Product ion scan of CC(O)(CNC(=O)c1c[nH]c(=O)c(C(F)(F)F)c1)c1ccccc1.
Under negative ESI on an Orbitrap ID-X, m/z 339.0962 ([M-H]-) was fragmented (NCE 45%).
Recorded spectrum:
peak 41.998 0.55
peak 136.020 0.25
peak 156.026 0.35
peak 162.017 1.00
peak 199.032 0.31
peak 201.027 0.35
peak 203.007 0.47
peak 217.022 0.88
